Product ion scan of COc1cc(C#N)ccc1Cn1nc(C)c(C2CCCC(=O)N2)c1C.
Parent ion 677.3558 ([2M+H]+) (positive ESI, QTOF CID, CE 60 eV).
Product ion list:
146.0615 100
135.0921 7
242.1296 6
280.1456 3
147.0537 2
CCS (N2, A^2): 247.4
